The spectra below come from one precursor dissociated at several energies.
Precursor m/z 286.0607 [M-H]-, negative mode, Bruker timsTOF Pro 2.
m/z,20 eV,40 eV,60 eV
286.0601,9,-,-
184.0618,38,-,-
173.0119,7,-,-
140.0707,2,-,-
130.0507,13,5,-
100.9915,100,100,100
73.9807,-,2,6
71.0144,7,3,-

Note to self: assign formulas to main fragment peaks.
184.0618 C8H10NO4-; 130.0507 C5H8NO3-; 100.9915 C3H2ClN2-
State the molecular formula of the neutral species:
C11H14ClN3O4
Propose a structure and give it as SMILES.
O=C(O)C1COCCN1C(=O)CCn1cc(Cl)cn1
